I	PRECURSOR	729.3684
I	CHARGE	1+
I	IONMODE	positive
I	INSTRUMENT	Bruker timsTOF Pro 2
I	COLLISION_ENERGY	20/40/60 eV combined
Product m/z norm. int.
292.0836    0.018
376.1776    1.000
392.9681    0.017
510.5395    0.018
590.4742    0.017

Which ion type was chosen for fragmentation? [2M+Na]+
Predicted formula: C21H24FN3O
Write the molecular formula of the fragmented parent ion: C42H48F2N6NaO2+
